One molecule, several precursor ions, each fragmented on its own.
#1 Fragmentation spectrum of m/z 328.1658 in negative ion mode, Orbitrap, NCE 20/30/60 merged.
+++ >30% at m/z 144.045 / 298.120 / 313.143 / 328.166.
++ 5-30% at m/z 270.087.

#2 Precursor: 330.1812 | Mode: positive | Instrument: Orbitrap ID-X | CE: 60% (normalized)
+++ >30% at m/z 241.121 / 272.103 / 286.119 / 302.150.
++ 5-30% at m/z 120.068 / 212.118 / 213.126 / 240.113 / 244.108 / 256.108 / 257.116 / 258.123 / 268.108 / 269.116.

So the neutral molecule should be 329.1731 from 328.1658 as [M-H]-; 329.1739 from 330.1812 as [M+H]+.
- Proposed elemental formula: C18H23N3O3
- Write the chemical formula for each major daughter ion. from the [M-H]- precursor, 313.143 C17H19N3O3-, 298.120 C16H16N3O3-, 270.087 C14H12N3O3-, 144.045 C9H6NO-
- Structure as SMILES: COc1cc(Nc2cc(C3CCC3)nc(C)n2)cc(OC)c1OC
